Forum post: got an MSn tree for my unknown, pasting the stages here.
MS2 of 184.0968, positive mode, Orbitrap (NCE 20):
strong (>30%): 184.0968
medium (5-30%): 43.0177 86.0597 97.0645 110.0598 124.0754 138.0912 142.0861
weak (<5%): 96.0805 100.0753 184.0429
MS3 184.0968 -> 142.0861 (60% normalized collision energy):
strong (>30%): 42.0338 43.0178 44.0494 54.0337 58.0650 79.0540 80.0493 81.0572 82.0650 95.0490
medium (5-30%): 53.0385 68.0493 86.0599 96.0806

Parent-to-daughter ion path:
C9H14NO3+ -(C2H2O)-> C7H12NO2+
Which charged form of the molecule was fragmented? [M+H]+
Candidate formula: C9H13NO3
What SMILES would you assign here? C(c1c(C)noc1C)C(C)C(=O)O
Library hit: 3-(dimethyl-1,2-oxazol-4-yl)-2-methylpropanoic acid
